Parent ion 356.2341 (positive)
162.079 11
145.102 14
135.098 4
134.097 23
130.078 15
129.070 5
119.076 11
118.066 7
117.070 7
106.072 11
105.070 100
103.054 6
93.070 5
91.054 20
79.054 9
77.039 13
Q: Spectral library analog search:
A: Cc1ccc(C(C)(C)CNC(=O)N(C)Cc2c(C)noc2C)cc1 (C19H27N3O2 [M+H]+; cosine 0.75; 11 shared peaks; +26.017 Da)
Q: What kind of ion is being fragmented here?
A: [M+H]+
Q: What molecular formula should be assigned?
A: C21H29N3O2
Q: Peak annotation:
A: 145.102 C11H13+, 134.097 C9H12N+, 130.078 C10H10+, 105.070 C8H9+, 91.054 C7H7+
Q: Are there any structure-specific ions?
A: 91.054 = benzyl/tropylium; 77.039 = phenyl
Q: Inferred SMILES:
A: Cc1ccc(CC(CO)CNC(=O)NCc2cccc(N(C)C)c2)cc1
Q: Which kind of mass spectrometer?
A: Bruker timsTOF Pro 2
Q: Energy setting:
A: 60 eV
Q: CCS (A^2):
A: 186.1
